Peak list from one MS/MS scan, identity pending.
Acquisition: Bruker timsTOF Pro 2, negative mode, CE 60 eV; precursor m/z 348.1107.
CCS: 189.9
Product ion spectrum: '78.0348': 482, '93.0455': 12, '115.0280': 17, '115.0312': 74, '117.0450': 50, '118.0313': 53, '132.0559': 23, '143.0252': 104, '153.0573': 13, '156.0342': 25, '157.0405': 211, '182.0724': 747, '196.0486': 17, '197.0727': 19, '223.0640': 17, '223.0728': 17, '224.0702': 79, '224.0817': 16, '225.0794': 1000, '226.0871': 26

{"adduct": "[M-H]-", "precursor_ion": "C18H14N5O3-", "formula": "C18H15N5O3", "rdbe": "14", "smiles": "O=C(Nc1cccc(-c2nc(C3CC3)n[nH]2)c1)c1ccnc(C(=O)O)c1"}
